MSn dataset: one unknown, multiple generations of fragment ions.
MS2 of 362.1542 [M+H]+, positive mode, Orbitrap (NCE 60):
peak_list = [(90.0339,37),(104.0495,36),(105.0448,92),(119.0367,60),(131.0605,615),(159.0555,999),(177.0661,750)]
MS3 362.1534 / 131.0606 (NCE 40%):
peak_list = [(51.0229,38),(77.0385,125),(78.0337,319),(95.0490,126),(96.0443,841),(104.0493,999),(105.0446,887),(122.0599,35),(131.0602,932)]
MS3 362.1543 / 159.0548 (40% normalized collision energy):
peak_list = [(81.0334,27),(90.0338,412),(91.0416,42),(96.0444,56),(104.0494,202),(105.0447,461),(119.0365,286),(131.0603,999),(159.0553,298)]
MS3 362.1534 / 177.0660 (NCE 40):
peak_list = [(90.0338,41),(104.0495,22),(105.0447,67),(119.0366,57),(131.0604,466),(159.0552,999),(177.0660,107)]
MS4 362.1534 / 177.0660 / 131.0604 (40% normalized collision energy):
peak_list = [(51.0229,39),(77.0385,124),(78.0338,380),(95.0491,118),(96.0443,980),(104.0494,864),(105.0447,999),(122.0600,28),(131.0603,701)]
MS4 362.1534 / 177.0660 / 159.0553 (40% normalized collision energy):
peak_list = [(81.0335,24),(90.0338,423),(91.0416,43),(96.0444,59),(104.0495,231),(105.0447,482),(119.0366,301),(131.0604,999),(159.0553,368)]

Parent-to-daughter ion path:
C18H24N3O3S+, minus C10H17NO3S gives C8H7N2+
C18H24N3O3S+, minus C9H17NO2S gives C9H7N2O+
Q: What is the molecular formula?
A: C18H23N3O3S
Q: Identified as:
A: 4-{3-methylimidazo[1,5-a]pyridine-1-carbonyl}-1lambda6-thia-4-azaspiro[5.5]undecane-1,1-dione
Q: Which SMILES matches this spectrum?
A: Cc1nc(C(=O)N2CCS(=O)(=O)C3(CCCCC3)C2)c2ccccn12
